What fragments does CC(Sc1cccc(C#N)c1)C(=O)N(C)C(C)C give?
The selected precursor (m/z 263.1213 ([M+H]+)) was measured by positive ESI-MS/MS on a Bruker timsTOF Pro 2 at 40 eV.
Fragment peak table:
162.0377 999 C9H8NS+
134.0064 826 C7H4NS+
135.0267 346 C8H7S+
160.0221 268 C9H6NS+
128.0503 156
130.0654 143
114.0920 111 C6H12NO+
129.0569 96
Ion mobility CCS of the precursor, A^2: 160.1
